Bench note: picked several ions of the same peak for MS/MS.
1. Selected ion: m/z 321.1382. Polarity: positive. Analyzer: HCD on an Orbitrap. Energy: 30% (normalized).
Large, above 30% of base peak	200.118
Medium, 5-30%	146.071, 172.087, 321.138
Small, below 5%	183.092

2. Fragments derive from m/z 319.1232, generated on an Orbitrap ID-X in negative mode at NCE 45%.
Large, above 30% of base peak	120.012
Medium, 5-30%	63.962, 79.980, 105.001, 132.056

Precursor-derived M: 320.1309 from 321.1382 as [M+H]+; 320.1305 from 319.1232 as [M-H]-.
Elemental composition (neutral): C15H20N4O2S. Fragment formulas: from the [M-H]- precursor, 63.962 O2S-. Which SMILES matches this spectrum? Cc1ccc(C#N)c(N2CCCC(NS(=O)(=O)C3CC3)C2)n1.
